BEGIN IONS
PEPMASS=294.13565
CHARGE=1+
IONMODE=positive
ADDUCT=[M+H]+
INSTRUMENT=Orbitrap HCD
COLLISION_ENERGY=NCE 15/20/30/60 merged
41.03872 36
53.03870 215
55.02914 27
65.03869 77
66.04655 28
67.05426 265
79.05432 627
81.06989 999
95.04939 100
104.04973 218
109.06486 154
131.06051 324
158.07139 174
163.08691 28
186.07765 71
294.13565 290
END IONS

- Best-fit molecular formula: C16H15N5O
- Annotated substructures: benzene ring
- Top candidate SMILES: c1ccc(-c2n[nH]nc2-c2noc(C3CC4(CC4)C3)n2)cc1
